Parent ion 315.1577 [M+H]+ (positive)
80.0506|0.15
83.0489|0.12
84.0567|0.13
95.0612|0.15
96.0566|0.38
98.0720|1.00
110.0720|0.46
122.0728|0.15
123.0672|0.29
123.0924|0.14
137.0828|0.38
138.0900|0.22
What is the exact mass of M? 314.1491. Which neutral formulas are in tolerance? C20H23FS (-0.1 ppm), C15H18N6O2 (+4.1 ppm), C10H19ClN10 (+6.9 ppm), C20H20F2O (+7.0 ppm), C10H16F2N10 (-7.4 ppm); 36 CHNOPSFCl formulas within 10 ppm. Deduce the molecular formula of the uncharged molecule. C15H18N6O2. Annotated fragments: 137.0828 C6H9N4+; 123.0672 C5H7N4+; 110.0720 C5H8N3+; 98.0720 C4H8N3+; 96.0566 C4H6N3+. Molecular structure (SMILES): Cc1oc(NC(=O)CN2CCn3c(C)nnc3C2)c(C#N)c1C. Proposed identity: N-(3-cyano-4,5-dimethylfuran-2-yl)-2-{3-methyl-5H,6H,7H,8H-[1,2,4]triazolo[4,3-a]pyrazin-7-yl}acetamide. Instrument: Bruker timsTOF Pro 2. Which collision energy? 60 eV. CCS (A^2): 170.6.
